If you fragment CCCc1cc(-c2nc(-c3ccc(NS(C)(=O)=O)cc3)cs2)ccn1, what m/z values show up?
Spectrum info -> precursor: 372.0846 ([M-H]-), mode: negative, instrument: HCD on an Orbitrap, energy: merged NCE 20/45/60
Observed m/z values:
strong (>30%): 372.083 [C18H18N3O2S2-]
medium (5-30%): 76.970 [CHO2S-] 147.015 148.023 173.018 [C9H5N2S-] 260.119 292.091 [C17H14N3S-] 293.098 [C17H15N3S-] 294.106 [C17H16N3S-]
weak (<5%): 63.962 [O2S-] 129.046 266.087 [C16H14N2S-]
